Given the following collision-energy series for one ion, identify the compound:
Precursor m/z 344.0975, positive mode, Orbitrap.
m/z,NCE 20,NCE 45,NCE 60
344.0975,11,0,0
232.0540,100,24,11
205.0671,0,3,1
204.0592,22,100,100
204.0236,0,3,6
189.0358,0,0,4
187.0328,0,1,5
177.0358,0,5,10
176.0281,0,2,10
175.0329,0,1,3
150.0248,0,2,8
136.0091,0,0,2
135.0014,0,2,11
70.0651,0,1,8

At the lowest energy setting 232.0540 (C11H10N3OS+) is the base peak; at the highest, 204.0592 (C10H10N3S+) is.
{"adduct": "[M+H]+", "fragments": "232.0540 C11H10N3OS+; 204.0592 C10H10N3S+; 176.0281 C8H6N3S+; 135.0014 C6H3N2S+", "formula": "C16H14FN5OS", "smiles": "C1(C(=O)Nc2ccncc2F)CCCN1c1ncnc2sccc12"}
